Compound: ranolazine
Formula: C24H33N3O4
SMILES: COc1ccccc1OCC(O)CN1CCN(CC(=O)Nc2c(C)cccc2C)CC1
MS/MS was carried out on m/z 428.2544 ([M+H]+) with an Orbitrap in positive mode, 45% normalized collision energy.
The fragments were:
{58.0650, 11} {70.0649, 41} {97.0758, 34} {98.0837, 100} {99.0916, 11} {101.1072, 22} {111.0916, 28} {113.1072, 54} {114.1150, 21} {155.1179, 51} {179.0708, 17} {279.1715, 21}
